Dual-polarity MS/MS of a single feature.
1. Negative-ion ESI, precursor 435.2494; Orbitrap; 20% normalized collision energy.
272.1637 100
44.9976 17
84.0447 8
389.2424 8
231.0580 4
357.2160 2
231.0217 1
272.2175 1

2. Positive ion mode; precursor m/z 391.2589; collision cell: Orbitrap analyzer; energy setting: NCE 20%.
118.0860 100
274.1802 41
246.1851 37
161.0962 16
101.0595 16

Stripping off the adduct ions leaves 390.2512 from 435.2494 as [M+HCOO]-; 390.2516 from 391.2589 as [M+H]+.
formula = C22H34N2O4
fragments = from the [M+HCOO]- precursor, 44.9976 CHO2-
smiles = COC(=O)CCCNC(=O)C(CC(C)C)NC(=O)c1ccc(C(C)(C)C)cc1
